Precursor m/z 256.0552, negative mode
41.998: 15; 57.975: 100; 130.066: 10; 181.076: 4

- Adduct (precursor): [M-H]-
- Exact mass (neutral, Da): 257.0623
- Formula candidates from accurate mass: C5H13ClFN7S (-0.4 ppm), C13H11N3OS (+0.8 ppm), C9H14ClF2NO3 (-2.1 ppm); 10 CHNOPSFCl formulas within 5 ppm
- Formula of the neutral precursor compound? C13H11N3OS
- Assign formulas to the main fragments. 130.066 C9H8N-
- Propose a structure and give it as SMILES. CC1=Nc2ccccc2C1=Cc1[nH]c(=S)[nH]c1O
- Which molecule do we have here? PKG drug G1
- Instrument: Orbitrap ID-X
- Energy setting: NCE 60
